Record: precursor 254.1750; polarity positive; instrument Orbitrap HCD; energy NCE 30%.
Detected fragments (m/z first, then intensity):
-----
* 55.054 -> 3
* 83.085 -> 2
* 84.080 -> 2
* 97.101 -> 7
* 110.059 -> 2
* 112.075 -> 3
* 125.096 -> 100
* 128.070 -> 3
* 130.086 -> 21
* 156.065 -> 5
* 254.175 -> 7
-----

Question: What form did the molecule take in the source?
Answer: [M+H]+
Question: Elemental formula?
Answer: C14H23NO3
Question: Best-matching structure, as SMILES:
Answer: CC1(C)C(C(=O)N2CCC(C(=O)O)CC2)C1(C)C
